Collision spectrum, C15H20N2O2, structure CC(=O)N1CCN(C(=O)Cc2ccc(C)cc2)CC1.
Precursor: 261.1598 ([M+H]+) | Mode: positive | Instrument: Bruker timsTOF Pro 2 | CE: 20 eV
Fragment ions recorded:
strong (>30%): 129.103 [C6H13N2O+]
medium (5-30%): 87.092 [C4H11N2+] 105.070 [C8H9+] 219.149 [C13H19N2O+] 261.159 [C15H21N2O2+]
weak (<5%): 86.060 [C4H8NO+]
Collision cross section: 163.7
